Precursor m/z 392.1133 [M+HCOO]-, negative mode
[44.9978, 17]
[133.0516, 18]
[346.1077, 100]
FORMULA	C16H18ClN5O2
SMILES	CCOc1c(Cl)cc(CNc2ccc3nc(C)nn3n2)cc1OC
INSTRUMENT	Orbitrap ID-X
COLLISION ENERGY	NCE 20
